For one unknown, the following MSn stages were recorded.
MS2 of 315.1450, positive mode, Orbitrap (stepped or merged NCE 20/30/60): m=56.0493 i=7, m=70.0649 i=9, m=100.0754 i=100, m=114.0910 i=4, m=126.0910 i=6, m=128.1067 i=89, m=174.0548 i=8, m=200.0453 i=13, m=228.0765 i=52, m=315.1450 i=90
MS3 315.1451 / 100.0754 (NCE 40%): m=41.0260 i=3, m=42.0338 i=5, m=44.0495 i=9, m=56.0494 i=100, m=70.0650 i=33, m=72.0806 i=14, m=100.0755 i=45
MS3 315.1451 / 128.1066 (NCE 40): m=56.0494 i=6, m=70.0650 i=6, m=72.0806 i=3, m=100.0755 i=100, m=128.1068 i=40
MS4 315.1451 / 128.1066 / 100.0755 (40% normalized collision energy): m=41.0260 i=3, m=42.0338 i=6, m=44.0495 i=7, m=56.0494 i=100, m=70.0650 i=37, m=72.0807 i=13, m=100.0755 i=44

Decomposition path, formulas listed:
C16H19N4O3+, minus C11H9N3O2 gives C5H10NO+
C16H19N4O3+, minus C9H5N3O2 gives C7H14NO+, minus C2H4 gives C5H10NO+
Adduct: [M+H]+
Formula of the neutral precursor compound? C16H18N4O3
Class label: Coumarins and derivatives
Translate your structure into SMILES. O=c1oc2ccccc2c2c1nnn2CCCN1CCOCC1
Name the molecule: 1-[3-(4-morpholinyl)propyl]chromeno[3,4-d][1,2,3]triazol-4(1H)-one
